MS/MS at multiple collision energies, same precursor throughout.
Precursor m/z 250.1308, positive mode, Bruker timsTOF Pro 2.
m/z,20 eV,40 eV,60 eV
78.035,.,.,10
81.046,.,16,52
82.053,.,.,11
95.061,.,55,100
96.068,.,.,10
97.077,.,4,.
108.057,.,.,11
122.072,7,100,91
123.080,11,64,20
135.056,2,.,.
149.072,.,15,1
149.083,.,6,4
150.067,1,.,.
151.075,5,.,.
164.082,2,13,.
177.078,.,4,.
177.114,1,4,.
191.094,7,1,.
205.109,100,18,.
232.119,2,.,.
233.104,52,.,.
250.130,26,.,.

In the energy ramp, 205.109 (C10H13N4O+) starts as the base peak and 95.061 (C5H7N2+) ends as it.
adduct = [M+H]+
formula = C11H15N5O2
name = N-(1-carbamoylcyclopropyl)-6-methyl-2-(methylamino)pyrimidine-4-carboxamide
smiles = CNc1nc(C)cc(C(=O)NC2(C(N)=O)CC2)n1
